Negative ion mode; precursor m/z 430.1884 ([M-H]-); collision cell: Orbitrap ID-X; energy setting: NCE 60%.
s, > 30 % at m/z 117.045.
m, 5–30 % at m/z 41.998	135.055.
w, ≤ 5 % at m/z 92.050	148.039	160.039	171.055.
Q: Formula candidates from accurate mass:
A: C24H25N5O3 (-0.1 ppm), C15H27FN9O3P (-0.4 ppm), C17H30F4N3O3P (-1.0 ppm); 60 CHNOPSFCl formulas within 5 ppm
Q: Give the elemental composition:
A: C24H25N5O3
Q: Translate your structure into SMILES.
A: N#Cc1ccc(CN2CCC(NC(=O)CC3NC(=O)c4ccccc4NC3=O)CC2)cc1
